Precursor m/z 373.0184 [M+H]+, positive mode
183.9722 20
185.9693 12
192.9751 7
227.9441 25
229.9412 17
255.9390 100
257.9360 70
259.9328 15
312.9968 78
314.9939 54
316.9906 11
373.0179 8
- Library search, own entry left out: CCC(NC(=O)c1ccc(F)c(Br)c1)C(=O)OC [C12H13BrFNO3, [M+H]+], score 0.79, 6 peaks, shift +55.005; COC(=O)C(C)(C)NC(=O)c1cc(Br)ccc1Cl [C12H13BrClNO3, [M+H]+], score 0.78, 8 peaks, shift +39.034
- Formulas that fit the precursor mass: C9H11F2N4O6PS (+1.7 ppm), C15H14Cl2N2O3S (+2.4 ppm), C12H5FN10S2 (-3.5 ppm); 196 CHNOPSFCl formulas within 10 ppm
- Molecular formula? C15H14Cl2N2O3S
- Proposed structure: COC(=O)C(C)(C)NC(=O)c1csc(-c2ccc(Cl)cc2Cl)n1
- Instrument: Bruker timsTOF Pro 2
- CE: stepped 20/40/60 eV
- Collision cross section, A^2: 184.3
